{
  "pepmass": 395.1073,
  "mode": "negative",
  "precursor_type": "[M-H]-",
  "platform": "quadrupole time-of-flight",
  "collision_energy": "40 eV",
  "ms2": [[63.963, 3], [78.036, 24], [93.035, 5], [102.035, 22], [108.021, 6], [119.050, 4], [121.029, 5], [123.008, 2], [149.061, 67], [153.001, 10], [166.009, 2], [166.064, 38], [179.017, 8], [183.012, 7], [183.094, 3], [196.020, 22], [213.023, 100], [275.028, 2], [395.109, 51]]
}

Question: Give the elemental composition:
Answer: C21H20N2O4S
Question: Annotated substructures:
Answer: sulfonamide, benzene ring, pyridine
Question: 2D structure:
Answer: c1cc(S(=O)(=O)NC(c2ccccc2)c2ccncc2)cc2c1OCCCO2
Question: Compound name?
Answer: N-[phenyl(pyridin-4-yl)methyl]-3,4-dihydro-2H-1,5-benzodioxepine-7-sulfonamide
